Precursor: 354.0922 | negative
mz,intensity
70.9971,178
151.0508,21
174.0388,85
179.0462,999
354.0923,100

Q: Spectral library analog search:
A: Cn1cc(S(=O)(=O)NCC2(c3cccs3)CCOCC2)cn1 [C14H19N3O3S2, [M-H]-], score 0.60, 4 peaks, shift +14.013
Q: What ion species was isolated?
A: [M-H]-
Q: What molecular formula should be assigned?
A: C18H17N3O3S
Q: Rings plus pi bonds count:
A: 12
Q: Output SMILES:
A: o1cccc1CNC(=O)CNC(=O)c1sc(-c2ccccc2)nc1C
Q: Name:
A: N-[(furan-2-yl)methyl]-2-[(4-methyl-2-phenyl-1,3-thiazol-5-yl)formamido]acetamide
Q: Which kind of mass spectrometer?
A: Bruker timsTOF Pro 2
Q: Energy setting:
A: 20/40/60 eV combined
Q: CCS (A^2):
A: 189.7
